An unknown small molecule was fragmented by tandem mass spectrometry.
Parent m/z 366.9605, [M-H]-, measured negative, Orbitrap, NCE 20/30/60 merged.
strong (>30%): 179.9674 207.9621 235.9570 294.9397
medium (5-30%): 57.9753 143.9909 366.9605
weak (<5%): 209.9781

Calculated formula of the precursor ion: C14H8ClN2O4S2-. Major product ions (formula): 294.9397 C11H4ClN2O2S2-. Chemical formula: C14H9ClN2O4S2. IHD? 11. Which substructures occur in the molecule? carboxylic acid, phenol, benzene ring, thiazole, aryl chloride. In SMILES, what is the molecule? O=C(O)CCn1c(O)c(C2=c3cc(Cl)ccc3=NC2=O)sc1=S.
